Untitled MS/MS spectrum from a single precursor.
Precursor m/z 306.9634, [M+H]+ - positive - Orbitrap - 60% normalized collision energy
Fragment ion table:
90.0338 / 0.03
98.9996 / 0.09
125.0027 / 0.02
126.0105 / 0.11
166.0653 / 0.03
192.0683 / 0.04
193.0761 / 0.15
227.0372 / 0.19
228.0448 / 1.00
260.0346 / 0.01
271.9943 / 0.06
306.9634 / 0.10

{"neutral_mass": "305.9559", "precursor_ion": "C13H9BrClN2+", "fragments": "271.9943 C13H9BrN2+, 228.0448 C13H9ClN2+, 227.0372 C13H8ClN2+, 193.0761 C13H9N2+, 192.0683 C13H8N2+", "neutral_losses": "Cl (a chlorine radical) to 271.9943; Br (a bromine radical) to 228.0448; BrH (hydrogen bromide) to 227.0372", "formula": "C13H8BrClN2", "rdbe": "10", "groups": "benzene ring, imidazole, aryl chloride, aryl bromide", "smiles": "Clc1ccc2nc(-c3cccc(Br)c3)[nH]c2c1"}
